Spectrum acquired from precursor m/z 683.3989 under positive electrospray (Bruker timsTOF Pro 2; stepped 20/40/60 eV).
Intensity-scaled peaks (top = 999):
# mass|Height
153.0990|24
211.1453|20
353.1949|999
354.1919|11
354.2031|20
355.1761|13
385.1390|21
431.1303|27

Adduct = [2M+Na]+
Neutral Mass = 330.2056
Formula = C18H26N4O2
Fragments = 353.1949 C18H26N4NaO2+
Smiles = O=C(CN1CCN(c2ccccn2)CC1)N1CCC(O)(C2CC2)C1
